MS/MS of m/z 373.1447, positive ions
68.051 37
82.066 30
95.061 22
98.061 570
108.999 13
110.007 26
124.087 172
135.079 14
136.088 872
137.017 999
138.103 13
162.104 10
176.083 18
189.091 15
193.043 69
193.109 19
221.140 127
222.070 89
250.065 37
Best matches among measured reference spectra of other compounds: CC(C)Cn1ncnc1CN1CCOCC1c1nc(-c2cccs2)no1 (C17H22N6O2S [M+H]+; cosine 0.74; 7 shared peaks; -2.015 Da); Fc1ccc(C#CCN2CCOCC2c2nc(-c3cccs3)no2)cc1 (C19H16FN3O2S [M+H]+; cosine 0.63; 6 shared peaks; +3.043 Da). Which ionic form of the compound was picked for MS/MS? [M+H]+. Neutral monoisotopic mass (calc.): 372.1368. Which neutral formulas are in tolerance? C17H20N6O2S (+1.6 ppm), C14H22Cl2N8 (+8.0 ppm), C15H19F3N6S (+8.1 ppm); 108 CHNOPSFCl formulas within 10 ppm. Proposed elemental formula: C17H20N6O2S. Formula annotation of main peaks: 221.140 C11H17N4O+; 137.017 C6H5N2S+; 136.088 C7H10N3+; 124.087 C6H10N3+; 98.061 C5H8NO+. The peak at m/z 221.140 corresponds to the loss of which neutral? C6H4N2OS. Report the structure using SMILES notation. Cn1c(CN2CCOCC2c2nc(-c3cccs3)no2)nnc1C1CC1. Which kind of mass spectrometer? Bruker timsTOF Pro 2. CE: 40 eV. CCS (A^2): 180.3.
